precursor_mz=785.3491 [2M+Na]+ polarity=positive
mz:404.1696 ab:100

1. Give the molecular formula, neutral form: C20H23N5O3
2. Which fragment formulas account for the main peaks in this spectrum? 404.1696 C20H23N5NaO3+
3. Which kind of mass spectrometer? Bruker timsTOF Pro 2
4. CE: 40 eV
5. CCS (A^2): 280.4
